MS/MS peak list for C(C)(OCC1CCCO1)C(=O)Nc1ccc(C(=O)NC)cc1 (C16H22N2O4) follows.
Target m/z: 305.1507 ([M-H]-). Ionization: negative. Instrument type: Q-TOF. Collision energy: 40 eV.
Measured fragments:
moz = [231.1139,203.0861,203.0813,188.0621,175.0492,149.0719,146.0586,118.0278,92.0520];
rel = [0.108,0.170,0.569,0.113,0.081,1.000,0.119,0.160,0.413];
